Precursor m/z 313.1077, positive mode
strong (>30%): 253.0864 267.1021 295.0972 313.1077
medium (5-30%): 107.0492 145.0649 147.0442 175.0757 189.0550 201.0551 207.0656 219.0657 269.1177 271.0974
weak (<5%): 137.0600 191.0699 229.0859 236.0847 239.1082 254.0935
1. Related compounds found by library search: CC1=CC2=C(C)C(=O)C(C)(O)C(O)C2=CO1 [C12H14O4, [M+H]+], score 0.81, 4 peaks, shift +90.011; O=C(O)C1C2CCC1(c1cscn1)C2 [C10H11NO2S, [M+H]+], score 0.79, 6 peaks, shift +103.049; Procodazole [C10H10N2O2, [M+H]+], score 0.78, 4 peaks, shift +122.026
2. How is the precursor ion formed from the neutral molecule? [M+H]+
3. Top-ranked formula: C18H16O5
4. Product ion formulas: 295.0972 C18H15O4+; 269.1177 C17H17O3+; 267.1021 C17H15O3+; 253.0864 C16H13O3+; 207.0656 C11H11O4+; 201.0551 C12H9O3+; 189.0550 C11H9O3+; 107.0492 C7H7O+
5. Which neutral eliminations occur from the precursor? H2O (water) to 295.0972, CO2 (carbon dioxide) to 269.1177, CH2O2 (formic acid (or H2O + CO)) to 267.1021
6. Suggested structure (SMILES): C1(c2ccc(OC)cc2O)=CC(=O)OC1Cc1ccc(O)cc1
7. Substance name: Puerol B
8. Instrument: Orbitrap ID-X
9. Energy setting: 20% (normalized)
